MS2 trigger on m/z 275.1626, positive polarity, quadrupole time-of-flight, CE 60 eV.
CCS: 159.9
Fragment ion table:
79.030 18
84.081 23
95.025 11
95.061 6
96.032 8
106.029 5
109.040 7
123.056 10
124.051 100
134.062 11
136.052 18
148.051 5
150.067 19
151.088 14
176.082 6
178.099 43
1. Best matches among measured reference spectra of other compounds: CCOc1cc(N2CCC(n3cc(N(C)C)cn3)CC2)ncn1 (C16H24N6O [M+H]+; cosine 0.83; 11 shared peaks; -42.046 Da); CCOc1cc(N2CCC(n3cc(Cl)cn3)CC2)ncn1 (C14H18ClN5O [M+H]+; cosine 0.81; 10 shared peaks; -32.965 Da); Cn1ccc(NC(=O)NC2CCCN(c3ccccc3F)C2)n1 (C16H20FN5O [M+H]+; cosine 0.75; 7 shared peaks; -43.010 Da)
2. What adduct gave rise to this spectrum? [M+H]+
3. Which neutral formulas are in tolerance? C10H19FN6O2 (-0.1 ppm), C13H18N6O (+4.1 ppm), C17H22O3 (-5.7 ppm); 15 CHNOPSFCl formulas within 10 ppm
4. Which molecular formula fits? C13H18N6O
5. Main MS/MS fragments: 178.099 C9H12N3O+, 150.067 C7H8N3O+, 136.052 C6H6N3O+, 124.051 C5H6N3O+, 84.081 C5H10N+
6. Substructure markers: 84.081 = tetrahydropyridinium (piperidine type)
7. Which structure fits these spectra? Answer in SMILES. CCOc1cc(N2CCC(n3ccnn3)CC2)ncn1
